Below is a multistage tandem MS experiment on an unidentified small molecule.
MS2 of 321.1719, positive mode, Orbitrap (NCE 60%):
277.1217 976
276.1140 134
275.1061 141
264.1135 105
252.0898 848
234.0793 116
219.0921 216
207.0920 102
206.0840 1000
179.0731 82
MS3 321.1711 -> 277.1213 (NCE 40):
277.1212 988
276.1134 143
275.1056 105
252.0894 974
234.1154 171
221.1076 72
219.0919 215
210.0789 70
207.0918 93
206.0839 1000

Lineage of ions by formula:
C19H21N4O+ -(C2H6N)-> C17H15N3O+
1. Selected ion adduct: [M+H]+
2. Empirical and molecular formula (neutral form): C19H20N4O
3. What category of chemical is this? Phenylbenzimidazoles
4. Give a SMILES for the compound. CN(C)Cc1ccc(-c2nc3cccc4c3n2CCNC4=O)cc1
